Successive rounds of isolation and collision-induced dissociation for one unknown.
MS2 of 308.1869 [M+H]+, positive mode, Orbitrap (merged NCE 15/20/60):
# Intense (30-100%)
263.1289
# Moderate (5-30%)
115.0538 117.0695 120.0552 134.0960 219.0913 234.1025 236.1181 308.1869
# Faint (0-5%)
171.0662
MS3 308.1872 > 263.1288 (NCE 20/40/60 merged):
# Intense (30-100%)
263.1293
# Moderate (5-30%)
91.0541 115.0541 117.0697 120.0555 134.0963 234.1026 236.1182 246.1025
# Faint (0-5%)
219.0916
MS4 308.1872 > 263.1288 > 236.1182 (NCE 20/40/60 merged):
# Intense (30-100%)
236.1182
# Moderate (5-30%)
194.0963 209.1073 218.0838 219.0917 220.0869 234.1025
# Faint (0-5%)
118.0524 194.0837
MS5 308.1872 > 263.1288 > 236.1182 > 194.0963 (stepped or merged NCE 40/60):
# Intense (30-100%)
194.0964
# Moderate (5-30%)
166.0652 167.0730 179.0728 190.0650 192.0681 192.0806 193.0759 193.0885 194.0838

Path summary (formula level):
C18H22N5+ -(C2H7N)-> C16H15N4+ -(CHN)-> C15H14N3+ -(CH2N2)-> C14H12N+
FORMULA: C18H21N5
SMILES: Cc1ccc(C(CNc2ncnc3ncccc23)N(C)C)cc1
